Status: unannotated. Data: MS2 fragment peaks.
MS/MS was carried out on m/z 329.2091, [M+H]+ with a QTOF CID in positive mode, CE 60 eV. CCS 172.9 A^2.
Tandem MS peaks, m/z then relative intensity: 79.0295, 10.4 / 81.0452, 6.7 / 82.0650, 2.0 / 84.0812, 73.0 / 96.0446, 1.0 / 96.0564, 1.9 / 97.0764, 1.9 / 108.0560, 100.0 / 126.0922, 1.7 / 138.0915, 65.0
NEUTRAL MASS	328.2012
PRECURSOR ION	C17H25N6O+
FRAGMENTS	138.0915 C8H12NO+; 108.0560 C5H6N3+; 84.0812 C5H10N+; 81.0452 C4H5N2+; 79.0295 C4H3N2+
FORMULA	C17H24N6O
RDBE	9
GROUPS	amide; pyrrolidine; pyrazole; pyrimidine
SMILES	Cc1cc(C)n(CC2CCCN2C(=O)CCNc2ncccn2)n1
